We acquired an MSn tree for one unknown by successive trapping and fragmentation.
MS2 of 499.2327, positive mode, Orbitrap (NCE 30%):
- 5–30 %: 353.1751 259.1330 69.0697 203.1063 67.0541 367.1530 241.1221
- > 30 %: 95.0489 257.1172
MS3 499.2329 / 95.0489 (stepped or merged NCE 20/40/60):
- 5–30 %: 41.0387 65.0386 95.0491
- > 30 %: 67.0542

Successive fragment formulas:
C28H35O8+, minus C22H28O7 gives C6H7O+
Fragmented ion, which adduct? [M+H]+
Formula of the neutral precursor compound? C28H34O8
Deduced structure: CC=CC=CC(O)=C1C(=O)C2(C)C(=O)C(C)(O)C1C(C1(C)OC(=O)C(C)=C1O)C2C(=O)CCC=CC
Compound: Dihydrotrichotetronine
Reported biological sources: Trichoderma citrinoviride
